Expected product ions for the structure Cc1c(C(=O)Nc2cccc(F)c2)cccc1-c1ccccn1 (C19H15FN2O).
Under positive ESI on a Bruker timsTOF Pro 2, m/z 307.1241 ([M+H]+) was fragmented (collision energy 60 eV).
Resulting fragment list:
83.030 3
95.030 5 C6H4F+
110.041 4 C6H5FN+
115.055 3
139.055 2
140.059 4
141.070 6
153.058 4
166.066 9
167.074 100
196.077 3 C13H10NO+
